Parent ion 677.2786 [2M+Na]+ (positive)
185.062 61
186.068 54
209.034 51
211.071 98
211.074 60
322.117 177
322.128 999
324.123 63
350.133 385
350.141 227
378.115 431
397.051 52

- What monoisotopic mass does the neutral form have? 327.1444
- Proposed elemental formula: C15H17N7O2
- Groups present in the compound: amide, benzene ring
- SMILES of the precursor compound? Cc1noc(C(C)NC(=O)C(C)n2nnc(-c3ccccc3)n2)n1
- Exam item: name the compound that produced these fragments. N-[1-(3-methyl-1,2,4-oxadiazol-5-yl)ethyl]-2-(5-phenyl-2H-1,2,3,4-tetrazol-2-yl)propanamide
- Which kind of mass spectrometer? Bruker timsTOF Pro 2
- CE: 40 eV
- CCS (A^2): 245.1
